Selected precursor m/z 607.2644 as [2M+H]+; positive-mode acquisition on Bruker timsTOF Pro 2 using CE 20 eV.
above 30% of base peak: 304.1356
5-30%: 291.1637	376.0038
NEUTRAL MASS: 303.1271
FORMULA: C17H18FNO3
